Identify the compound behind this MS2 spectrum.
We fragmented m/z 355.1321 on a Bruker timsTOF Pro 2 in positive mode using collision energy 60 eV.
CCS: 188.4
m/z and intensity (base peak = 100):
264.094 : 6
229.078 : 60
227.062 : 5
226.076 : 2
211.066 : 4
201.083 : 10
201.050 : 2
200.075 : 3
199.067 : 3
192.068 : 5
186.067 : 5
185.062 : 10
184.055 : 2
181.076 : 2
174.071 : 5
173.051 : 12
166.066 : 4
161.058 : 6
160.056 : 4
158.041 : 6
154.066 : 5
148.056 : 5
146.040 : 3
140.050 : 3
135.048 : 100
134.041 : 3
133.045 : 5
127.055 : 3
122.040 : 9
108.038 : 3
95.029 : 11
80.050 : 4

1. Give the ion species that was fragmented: [M+H]+
2. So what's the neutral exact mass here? 354.1241
3. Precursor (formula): C17H16FN6O2+
4. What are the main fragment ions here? 229.078 C13H10FN2O+, 227.062 C13H8FN2O+, 211.066 C13H8FN2+, 201.083 C12H10FN2+, 200.075 C12H9FN2+, 173.051 C10H6FN2+, 158.041 C10H5FN+, 95.029 C6H4F+
5. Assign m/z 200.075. C12H9FN2+
6. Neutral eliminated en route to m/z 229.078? C4H6N4O
7. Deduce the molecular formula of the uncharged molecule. C17H15FN6O2
8. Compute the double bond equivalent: 13
9. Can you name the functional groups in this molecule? amide; benzene ring; pyrazole; aryl fluoride
10. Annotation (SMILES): NC(=O)c1cc(NC(=O)c2nn(-c3ccccc3F)c3c2CCC3)[nH]n1
11. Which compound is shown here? 5-[1-(2-fluorophenyl)-1H,4H,5H,6H-cyclopenta[c]pyrazole-3-amido]-1H-pyrazole-3-carboxamide
